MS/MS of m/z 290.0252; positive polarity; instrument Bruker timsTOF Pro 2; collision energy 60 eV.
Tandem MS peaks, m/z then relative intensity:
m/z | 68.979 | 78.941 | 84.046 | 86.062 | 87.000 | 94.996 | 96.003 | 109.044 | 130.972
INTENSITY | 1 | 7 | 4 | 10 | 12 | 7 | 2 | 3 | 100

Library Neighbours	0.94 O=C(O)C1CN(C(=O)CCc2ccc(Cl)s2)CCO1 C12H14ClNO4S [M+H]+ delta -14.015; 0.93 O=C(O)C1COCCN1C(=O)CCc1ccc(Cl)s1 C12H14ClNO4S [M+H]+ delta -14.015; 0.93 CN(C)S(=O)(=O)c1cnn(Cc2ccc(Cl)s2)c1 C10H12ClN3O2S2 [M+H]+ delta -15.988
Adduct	[M+H]+
Formula	C11H12ClNO4S
Rdbe	6
Groups	carboxylic acid, amide, morpholine, thiophene, aryl chloride
Smiles	O=C(O)C1CN(C(=O)Cc2ccc(Cl)s2)CCO1
